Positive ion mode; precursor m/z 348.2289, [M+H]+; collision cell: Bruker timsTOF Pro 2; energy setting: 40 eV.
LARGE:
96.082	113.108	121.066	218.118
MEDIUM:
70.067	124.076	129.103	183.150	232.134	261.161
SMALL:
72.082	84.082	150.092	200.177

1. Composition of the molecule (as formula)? C19H29N3O3
2. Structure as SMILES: COc1ccc(CC(=O)NC2CCN(CC(=O)NC(C)C)CC2)cc1
